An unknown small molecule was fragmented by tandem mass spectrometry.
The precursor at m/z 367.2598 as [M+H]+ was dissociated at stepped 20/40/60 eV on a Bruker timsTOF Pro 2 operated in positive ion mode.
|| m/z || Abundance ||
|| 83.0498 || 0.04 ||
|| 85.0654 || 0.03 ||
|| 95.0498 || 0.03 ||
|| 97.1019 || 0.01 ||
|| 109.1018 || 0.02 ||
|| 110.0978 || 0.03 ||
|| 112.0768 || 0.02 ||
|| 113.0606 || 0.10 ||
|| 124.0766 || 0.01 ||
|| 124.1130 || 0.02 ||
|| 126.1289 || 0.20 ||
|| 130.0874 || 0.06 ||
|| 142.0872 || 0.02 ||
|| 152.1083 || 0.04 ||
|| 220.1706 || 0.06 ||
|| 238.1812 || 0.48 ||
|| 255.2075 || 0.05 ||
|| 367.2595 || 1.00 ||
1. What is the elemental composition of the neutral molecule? C20H34N2O4
2. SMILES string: CC1CC(C(=O)NC(C)(C)C2CCN(C(=O)C3COC(C)C3)CC2)CO1
3. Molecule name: 5-methyl-N-{2-[1-(5-methyloxolane-3-carbonyl)piperidin-4-yl]propan-2-yl}oxolane-3-carboxamide
